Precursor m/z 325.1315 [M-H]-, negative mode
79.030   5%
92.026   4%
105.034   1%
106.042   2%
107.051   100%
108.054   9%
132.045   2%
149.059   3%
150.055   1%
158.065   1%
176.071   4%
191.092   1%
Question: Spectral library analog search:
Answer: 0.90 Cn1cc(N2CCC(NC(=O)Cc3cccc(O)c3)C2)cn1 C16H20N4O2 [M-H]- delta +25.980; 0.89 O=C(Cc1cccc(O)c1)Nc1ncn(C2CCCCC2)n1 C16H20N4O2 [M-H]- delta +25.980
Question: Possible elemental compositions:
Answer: C17H18N4O3 (+2.7 ppm), C9H19F5N4O3 (+3.2 ppm), C13H23FO8 (+3.3 ppm), C12H24F2N4S2 (-7.0 ppm), C15H28Cl2O3 (-8.5 ppm); 45 CHNOPSFCl formulas within 10 ppm
Question: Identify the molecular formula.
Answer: C17H18N4O3
Question: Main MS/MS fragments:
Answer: 176.071 C10H10NO2-, 107.051 C7H7O-, 92.026 C4H2N3-, 79.030 C4H3N2-
Question: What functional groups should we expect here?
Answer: amide, phenol, benzene ring, piperazine
Question: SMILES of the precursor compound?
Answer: Cc1ccc(C(=O)N2CCN(C(=O)c3cnccn3)CC2)c(O)c1
Question: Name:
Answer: 5-methyl-2-[4-(pyrazine-2-carbonyl)piperazine-1-carbonyl]phenol
Question: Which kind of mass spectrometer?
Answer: Bruker timsTOF Pro 2
Question: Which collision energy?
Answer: 60 eV
Question: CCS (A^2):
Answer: 182.3
